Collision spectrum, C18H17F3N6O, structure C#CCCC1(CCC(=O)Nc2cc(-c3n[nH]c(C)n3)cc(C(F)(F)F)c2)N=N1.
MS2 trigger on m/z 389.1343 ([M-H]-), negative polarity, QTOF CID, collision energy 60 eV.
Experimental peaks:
strong (>30%): 158.022 [C7H3F3N-] 183.017 185.032 194.054 [C9H6F2N3-] 198.041 213.051 224.020 225.051 240.063 267.051 [C11H6F3N4O-]
medium (5-30%): 171.030
CCS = 188.5
